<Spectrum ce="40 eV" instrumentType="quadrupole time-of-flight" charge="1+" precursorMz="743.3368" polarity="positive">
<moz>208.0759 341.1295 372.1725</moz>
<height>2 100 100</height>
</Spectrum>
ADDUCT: [2M+H]+
FORMULA: C20H22FN3O3
SMILES: CNC(=O)c1ccc(C)c(NC(=O)c2ccc(N3CCOCC3)c(F)c2)c1
